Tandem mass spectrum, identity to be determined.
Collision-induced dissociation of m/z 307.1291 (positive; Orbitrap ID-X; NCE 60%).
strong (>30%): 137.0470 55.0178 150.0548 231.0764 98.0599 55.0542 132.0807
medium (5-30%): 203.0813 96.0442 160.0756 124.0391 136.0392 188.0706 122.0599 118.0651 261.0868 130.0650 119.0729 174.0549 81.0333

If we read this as [M+H]+, the neutral should be 307.1291 - 1.0073 = 306.1218 Da.
Exam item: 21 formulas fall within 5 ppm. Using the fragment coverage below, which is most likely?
C15H18N2O5 +0.8 ppm, 100%
C13H20F2N2O2S +1.5 ppm, 83%
C9H19N6O4P +4.2 ppm, 98%
The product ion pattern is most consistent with C15H18N2O5 (mass error +0.8 ppm, RDBE 8).
Working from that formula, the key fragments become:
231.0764 C12H11N2O3+, loss of C3H8O2
203.0813 C11H11N2O2+, loss of C4H8O3
150.0548 C8H8NO2+, loss of C7H11NO3
137.0470 C7H7NO2+, loss of C8H12NO3
132.0807 C9H10N+, loss of C6H9NO5
98.0599 C5H8NO+, loss of C10H11NO4
96.0442 C5H6NO+, loss of C10H13NO4
55.0542 C4H7+, loss of C11H12N2O5
55.0178 C3H3O+, loss of C12H16N2O4
Our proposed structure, CCOC(=O)NCC1CC(=O)N(c2ccc3c(c2)OCO3)C1, matches the formula C15H18N2O5.
The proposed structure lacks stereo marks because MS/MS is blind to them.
